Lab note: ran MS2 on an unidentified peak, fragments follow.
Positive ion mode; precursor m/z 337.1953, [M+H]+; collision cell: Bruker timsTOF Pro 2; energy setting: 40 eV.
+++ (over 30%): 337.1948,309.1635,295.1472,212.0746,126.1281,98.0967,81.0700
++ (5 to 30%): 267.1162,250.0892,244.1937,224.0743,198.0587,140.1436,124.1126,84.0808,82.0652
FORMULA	C18H28N2O2S
SMILES	c1cc(S(=O)(=O)CC)ccc1N1CCC2CCC(C1)N2C(C)C
